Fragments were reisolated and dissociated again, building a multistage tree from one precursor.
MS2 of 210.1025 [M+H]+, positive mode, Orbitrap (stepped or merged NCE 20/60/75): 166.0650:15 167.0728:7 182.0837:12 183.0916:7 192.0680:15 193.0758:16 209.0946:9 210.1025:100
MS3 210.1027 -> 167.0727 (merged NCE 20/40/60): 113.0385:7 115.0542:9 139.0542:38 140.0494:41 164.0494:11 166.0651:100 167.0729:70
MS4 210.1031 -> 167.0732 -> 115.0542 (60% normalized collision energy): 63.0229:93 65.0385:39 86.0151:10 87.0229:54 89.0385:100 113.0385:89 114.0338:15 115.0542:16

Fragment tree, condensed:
C13H12N3+ -(CH3N2)-> C12H9N+
formula	C13H11N3
class	Quinolines and derivatives / Benzoquinolines
smiles	Nc1ccc2cc3ccc(N)cc3nc2c1
name	Proflavine
